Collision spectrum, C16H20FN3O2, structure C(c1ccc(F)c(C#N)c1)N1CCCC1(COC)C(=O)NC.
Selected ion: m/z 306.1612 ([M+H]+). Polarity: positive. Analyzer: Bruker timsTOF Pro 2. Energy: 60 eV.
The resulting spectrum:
# BIG PEAKS
107.0294 [C7H4F+], 134.0406 [C8H5FN+]
# MID-SIZE PEAKS
108.0273
Ion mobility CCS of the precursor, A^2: 174.4
